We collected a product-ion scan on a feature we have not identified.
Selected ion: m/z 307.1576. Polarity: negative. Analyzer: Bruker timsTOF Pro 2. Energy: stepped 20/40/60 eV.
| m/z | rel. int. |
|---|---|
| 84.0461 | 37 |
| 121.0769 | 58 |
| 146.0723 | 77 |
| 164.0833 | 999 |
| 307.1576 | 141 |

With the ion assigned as [M-H]-, the free molecule has mass 307.1576 + 1.0073 = 308.1649.
Taking C18H20N4O from the 23 candidates at 10 ppm (+3.8 ppm error, RDBE 11).
Working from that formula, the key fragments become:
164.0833 C8H10N3O-, loss of C10H9N
146.0723 C8H8N3-, loss of C10H11NO
121.0769 C7H9N2-, loss of C11H10N2O
84.0461 C4H6NO-, loss of C14H13N3
Solution: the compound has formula C18H20N4O and SMILES Cc1cc2cc(CNC(=O)C3CCn4cncc4C3)ccc2[nH]1.
This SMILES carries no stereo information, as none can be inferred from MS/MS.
